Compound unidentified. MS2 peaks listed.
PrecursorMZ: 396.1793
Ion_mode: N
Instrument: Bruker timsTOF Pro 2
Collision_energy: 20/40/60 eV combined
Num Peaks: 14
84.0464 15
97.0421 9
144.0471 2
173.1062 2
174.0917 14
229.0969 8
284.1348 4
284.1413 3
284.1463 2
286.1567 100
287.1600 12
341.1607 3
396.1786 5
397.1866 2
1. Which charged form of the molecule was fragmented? [M-H]-
2. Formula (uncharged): C19H23N7O3
3. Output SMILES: O=C(Cn1cnnn1)N1CCN(C(=O)c2ccc(CN3CCCC3=O)cc2)CC1
4. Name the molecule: 1-[(4-{4-[2-(1H-1,2,3,4-tetrazol-1-yl)acetyl]piperazine-1-carbonyl}phenyl)methyl]pyrrolidin-2-one
